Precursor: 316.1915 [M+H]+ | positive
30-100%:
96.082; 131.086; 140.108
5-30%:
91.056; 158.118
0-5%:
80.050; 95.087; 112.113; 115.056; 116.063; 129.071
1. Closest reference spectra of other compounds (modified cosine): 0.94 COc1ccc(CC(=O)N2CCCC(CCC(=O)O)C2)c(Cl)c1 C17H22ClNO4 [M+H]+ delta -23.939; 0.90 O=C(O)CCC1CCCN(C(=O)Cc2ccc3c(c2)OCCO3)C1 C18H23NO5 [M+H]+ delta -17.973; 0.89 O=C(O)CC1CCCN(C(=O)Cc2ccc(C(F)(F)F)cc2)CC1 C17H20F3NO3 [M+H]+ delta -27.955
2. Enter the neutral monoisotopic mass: 315.1834
3. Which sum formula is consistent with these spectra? C19H25NO3
4. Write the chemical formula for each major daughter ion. 158.118 C8H16NO2+; 140.108 C8H14NO+; 131.086 C10H11+; 116.063 C9H8+; 96.082 C6H10N+; 91.056 C7H7+
5. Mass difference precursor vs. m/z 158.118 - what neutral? C11H10O
6. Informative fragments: 91.056 = benzyl/tropylium
7. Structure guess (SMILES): O=C(O)CCC1CCCN(C(=O)Cc2ccc3c(c2)CCC3)C1
8. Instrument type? Bruker timsTOF Pro 2
9. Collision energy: 40 eV
10. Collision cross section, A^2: 180.6
